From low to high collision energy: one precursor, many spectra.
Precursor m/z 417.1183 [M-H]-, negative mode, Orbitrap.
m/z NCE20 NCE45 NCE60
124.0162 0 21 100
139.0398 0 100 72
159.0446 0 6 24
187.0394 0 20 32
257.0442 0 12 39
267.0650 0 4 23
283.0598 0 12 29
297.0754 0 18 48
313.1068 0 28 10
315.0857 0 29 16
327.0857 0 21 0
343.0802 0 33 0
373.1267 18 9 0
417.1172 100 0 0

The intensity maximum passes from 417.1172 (C21H21O9-) at low energy to 124.0162 (C6H4O3-) at high energy.
Fragments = 373.1267 C20H21O7-; 343.0802 C18H15O7-; 327.0857 C18H15O6-; 315.0857 C17H15O6-; 313.1068 C18H17O5-; 297.0754 C17H13O5-; 283.0598 C16H11O5-; 267.0650 C16H11O4-
Formula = C21H22O9
Smiles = COc1cc(C2c3cc4c(c(O)c3CC(CO)C2C(=O)O)OCO4)cc(OC)c1O
